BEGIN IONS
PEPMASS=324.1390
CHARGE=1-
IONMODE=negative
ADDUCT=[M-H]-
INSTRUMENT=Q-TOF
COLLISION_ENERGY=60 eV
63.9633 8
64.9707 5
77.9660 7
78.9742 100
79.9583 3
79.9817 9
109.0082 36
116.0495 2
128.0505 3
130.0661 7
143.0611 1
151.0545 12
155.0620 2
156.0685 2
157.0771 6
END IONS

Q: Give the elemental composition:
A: C15H23N3O3S
Q: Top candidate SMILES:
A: CC(C)N(C)S(=O)(=O)NC(CO)Cc1c[nH]c2ccccc12
Q: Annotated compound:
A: {[1-hydroxy-3-(1H-indol-3-yl)propan-2-yl]sulfamoyl}(methyl)(propan-2-yl)amine
